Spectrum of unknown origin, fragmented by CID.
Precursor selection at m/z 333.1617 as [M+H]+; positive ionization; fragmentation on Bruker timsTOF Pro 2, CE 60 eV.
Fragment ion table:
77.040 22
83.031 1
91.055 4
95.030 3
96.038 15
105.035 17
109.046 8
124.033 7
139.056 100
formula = C18H21FN2O3
smiles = COc1ccc(CN2CCN(C(=O)c3occc3C)CC2)cc1F
